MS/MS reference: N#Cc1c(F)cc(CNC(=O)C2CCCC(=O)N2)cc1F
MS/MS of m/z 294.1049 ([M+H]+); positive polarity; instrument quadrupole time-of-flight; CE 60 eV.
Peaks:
152.0306 100 C8H4F2N+
98.0600 92 C5H8NO+
129.0572 82
70.0652 58 C4H8N+
125.0197 38 C7H3F2+
82.0287 36 C4H4NO+
128.0511 23
68.9978 12 C3HO2+
CCS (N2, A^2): 178.0
